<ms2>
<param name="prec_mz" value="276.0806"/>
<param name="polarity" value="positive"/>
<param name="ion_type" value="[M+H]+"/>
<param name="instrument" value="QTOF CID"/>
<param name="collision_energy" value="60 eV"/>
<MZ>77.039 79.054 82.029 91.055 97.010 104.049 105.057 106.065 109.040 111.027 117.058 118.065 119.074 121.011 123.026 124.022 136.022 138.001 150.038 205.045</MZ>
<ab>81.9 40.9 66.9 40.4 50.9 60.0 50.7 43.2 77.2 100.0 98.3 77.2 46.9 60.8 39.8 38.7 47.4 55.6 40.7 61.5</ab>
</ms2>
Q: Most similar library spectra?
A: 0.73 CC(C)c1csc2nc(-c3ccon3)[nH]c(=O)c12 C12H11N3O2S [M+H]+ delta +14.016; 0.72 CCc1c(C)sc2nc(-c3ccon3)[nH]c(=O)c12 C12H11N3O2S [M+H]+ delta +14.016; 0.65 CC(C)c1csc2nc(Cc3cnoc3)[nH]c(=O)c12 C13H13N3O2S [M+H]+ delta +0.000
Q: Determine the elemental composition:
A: C13H13N3O2S
Q: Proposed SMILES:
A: CC(C)c1csc2nc(Cc3ccon3)[nH]c(=O)c12
